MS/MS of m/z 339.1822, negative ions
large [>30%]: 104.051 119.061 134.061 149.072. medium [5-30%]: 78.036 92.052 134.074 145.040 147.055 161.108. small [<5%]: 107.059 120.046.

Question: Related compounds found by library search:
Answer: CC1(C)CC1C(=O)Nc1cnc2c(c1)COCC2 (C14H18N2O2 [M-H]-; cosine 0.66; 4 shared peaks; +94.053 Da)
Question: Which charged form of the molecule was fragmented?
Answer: [M-H]-
Question: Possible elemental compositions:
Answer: C14H25ClN8 (+1.2 ppm), C19H24N4O2 (-1.3 ppm), C14H24F4N4O (+2.5 ppm), C18H28O6 (+2.6 ppm), C14H27F3N4S (-4.0 ppm); 36 CHNOPSFCl formulas within 10 ppm
Question: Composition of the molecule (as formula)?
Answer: C19H24N4O2
Question: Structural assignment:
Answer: CC(C)CN(Cc1ccccn1)C(=O)Nc1cnc2c(c1)COCC2
Question: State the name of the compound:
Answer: 3-(2-methylpropyl)-1-{5H,7H,8H-pyrano[4,3-b]pyridin-3-yl}-3-[(pyridin-2-yl)methyl]urea
Question: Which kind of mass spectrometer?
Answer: Bruker timsTOF Pro 2
Question: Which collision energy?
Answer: 60 eV
Question: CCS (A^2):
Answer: 191.6
